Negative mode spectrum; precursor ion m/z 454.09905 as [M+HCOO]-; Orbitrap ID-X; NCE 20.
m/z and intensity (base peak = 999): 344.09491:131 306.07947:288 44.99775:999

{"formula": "C19H18ClF2N3O3", "class": "Quinoline carboxylic acids", "smiles": "NC1CN(c2c(F)cc3c(=O)c(C(=O)O)cn(C4CC4F)c3c2Cl)CC12CC2", "name": "Sitafloxacin"}
